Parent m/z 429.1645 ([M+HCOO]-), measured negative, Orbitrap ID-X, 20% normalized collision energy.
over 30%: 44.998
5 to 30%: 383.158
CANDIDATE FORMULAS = C19H23F3N2O3 (+0.6 ppm), C17H20N8O3 (+1.2 ppm), C14H27ClF2N6S (-3.0 ppm), C15H25N6O4P (-3.1 ppm); 49 CHNOPSFCl formulas within 5 ppm
FORMULA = C19H23F3N2O3
FRAGMENTS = 383.158 C19H22F3N2O3-
RDBE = 8
GROUPS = amide; benzene ring; piperidine; trifluoromethyl
SMILES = O=C(NC1CCN(C(=O)c2ccccc2C(F)(F)F)CC1)C1CCOCC1
